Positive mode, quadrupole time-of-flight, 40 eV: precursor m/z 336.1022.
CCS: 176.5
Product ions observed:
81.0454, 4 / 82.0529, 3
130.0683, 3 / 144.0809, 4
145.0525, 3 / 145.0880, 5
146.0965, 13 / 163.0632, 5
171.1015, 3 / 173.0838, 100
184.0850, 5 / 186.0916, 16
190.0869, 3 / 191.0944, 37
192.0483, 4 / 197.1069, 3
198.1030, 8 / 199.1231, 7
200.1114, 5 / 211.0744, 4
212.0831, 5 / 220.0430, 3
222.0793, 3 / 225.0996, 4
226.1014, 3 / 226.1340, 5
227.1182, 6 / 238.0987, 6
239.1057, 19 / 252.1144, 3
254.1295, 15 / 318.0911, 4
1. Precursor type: [M+H]+
2. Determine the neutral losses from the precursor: H2O (water) to 318.0911
3. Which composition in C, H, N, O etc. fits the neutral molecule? C15H17N3O4S
4. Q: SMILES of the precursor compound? Cn1nccc1S(=O)(=O)Nc1cc2c(cc1C(=O)O)CCCC2
